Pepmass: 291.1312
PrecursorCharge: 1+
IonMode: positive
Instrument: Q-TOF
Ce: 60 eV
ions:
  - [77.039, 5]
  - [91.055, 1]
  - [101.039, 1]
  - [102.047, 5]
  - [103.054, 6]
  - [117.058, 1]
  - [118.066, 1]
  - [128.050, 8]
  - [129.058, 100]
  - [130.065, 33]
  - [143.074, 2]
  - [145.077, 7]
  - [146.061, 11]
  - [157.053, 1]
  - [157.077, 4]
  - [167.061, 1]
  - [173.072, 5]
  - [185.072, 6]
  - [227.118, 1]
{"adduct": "[M+H]+", "formula": "C16H16F2N2O", "smiles": "C(CC1CC(F)(F)C1)NC(=O)c1ccnc2ccccc12"}
